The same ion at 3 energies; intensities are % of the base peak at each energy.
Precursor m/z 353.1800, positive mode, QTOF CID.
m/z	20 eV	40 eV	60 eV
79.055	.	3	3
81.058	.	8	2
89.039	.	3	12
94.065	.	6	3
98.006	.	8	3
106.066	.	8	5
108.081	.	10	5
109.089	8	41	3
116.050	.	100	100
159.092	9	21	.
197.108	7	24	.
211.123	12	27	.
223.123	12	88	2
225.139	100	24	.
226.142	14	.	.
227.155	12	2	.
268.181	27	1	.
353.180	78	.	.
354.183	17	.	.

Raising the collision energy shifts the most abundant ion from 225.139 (C15H17N2+) to 116.050 (C8H6N+).
Question: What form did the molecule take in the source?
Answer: [M+H]+
Question: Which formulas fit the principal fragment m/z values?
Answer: 268.181 C17H22N3+, 227.155 C15H19N2+, 225.139 C15H17N2+, 223.123 C15H15N2+, 211.123 C14H15N2+, 197.108 C13H13N2+, 159.092 C10H11N2+, 116.050 C8H6N+
Question: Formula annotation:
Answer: C20H24N4S
Question: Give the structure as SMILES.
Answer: CN(Cc1nccs1)C1CC12CCN(Cc1ccc(C#N)cc1)CC2
